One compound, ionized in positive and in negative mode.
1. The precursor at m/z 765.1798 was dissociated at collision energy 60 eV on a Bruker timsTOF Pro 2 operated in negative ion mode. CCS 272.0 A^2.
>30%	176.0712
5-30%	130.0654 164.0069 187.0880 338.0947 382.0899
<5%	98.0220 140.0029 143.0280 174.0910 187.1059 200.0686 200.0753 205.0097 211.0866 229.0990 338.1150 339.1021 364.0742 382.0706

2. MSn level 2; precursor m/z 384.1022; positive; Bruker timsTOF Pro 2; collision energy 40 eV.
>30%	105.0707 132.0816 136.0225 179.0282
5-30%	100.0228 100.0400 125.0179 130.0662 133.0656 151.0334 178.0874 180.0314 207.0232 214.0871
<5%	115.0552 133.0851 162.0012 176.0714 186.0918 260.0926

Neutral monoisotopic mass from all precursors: 383.0935 from 765.1798 as [2M-H]-; 383.0949 from 384.1022 as [M+H]+.
{"formula": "C19H17N3O4S", "fragments": "from the [2M-H]- precursor, 176.0712 C10H10NO2-; 174.0910 C11H12NO-; 130.0654 C9H8N-", "smiles": "O=C(O)C1Cc2ccccc2CN1C(=O)CCc1nc(-c2ccsc2)no1"}
